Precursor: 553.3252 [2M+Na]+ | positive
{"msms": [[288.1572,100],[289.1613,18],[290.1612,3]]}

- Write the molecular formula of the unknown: C15H23NO3
- Instrument: Bruker timsTOF Pro 2
- Energy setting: 40 eV
- CCS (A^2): 227.6
